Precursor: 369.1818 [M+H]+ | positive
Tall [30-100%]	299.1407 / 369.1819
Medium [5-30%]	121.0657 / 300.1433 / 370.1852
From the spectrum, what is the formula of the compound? C21H24N2O4
Exercise: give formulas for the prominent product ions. 299.1407 C17H19N2O3+; 121.0657 C8H9O+
Marker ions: 121.0657 = methoxybenzyl
What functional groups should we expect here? amide, methoxy, benzene ring, pyridine
Candidate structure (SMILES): COc1ccc(CN(C(=O)c2ccnc(OC3CCOC3)c2)C2CC2)cc1
Instrument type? Bruker timsTOF Pro 2
CE: 20 eV
Collision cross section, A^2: 193.1
